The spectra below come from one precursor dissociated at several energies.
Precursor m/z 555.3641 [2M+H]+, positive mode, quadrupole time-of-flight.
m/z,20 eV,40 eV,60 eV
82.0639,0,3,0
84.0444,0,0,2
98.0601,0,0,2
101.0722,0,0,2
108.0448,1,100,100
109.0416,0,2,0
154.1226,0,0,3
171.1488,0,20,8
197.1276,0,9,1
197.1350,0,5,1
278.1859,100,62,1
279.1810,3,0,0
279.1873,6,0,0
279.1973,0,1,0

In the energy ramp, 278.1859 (C15H24N3O2+) starts as the base peak and 108.0448 (C6H6NO+) ends as it.
State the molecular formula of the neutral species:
C15H23N3O2
Compound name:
N-[(2S,3R)-2-tert-butyl-6-oxopiperidin-3-yl]-3-methyl-1H-pyrrole-2-carboxamide
Structure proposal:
N(C(=O)c1[nH]ccc1C)C1CCC(=O)NC1C(C)(C)C
